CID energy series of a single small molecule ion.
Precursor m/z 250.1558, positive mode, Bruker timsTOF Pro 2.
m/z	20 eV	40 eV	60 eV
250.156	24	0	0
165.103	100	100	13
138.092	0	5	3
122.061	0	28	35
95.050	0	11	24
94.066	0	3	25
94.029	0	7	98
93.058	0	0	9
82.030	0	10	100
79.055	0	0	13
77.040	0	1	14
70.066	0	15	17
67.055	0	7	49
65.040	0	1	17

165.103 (C9H13N2O+) is most intense at low collision energy but is overtaken by 82.030 (C4H4NO+) at high collision energy.
Question: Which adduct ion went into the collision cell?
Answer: [M+H]+
Question: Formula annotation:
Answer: C13H19N3O2
Question: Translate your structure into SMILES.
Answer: C=CCNC(=O)CN1CCC(c2cnco2)CC1
Question: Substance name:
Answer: 2-[4-(1,3-oxazol-5-yl)piperidin-1-yl]-N-(prop-2-en-1-yl)acetamide
